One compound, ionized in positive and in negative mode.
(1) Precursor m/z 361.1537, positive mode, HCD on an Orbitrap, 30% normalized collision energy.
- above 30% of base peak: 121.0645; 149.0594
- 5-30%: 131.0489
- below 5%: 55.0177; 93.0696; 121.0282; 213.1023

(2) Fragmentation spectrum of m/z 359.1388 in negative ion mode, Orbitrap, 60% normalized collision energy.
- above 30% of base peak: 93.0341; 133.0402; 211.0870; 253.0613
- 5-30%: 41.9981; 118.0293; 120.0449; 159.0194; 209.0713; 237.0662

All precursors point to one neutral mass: 360.1464 from 361.1537 as [M+H]+; 360.1461 from 359.1388 as [M-H]-.
{"formula": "C22H20N2O3", "fragments": "from the [M-H]- precursor, 253.0613 C14H9N2O3-; 237.0662 C14H9N2O2-; 211.0870 C13H11N2O-; 133.0402 C7H5N2O-; 93.0341 C6H5O-", "smiles": "CCOc1ccccc1C(=O)Nc1cccc(NC(=O)c2ccccc2)c1"}
